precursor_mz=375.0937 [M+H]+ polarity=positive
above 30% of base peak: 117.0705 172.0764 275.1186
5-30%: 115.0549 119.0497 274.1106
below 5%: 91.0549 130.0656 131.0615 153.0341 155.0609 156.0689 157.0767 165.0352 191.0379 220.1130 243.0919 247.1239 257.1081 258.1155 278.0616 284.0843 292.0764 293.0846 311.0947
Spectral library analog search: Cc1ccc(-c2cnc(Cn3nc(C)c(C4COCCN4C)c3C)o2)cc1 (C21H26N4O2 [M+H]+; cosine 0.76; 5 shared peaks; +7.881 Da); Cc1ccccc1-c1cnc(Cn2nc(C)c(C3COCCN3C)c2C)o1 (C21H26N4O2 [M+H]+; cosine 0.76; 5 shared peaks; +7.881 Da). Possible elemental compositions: C9H19F4N2O7P (-0.5 ppm), C17H24ClO3PS (-2.2 ppm), C19H19ClN2O2S (+2.3 ppm), C20H14N4O2S (+7.2 ppm), C9H14ClF3N8O3 (+9.3 ppm); 153 CHNOPSFCl formulas within 10 ppm. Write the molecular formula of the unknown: C19H19ClN2O2S. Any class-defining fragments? 91.0549 = benzyl/tropylium. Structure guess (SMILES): Cc1ccc(-c2cnc(CNc3cc(CS(C)=O)ccc3Cl)o2)cc1. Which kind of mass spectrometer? Bruker timsTOF Pro 2. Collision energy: 40 eV. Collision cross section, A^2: 186.1.
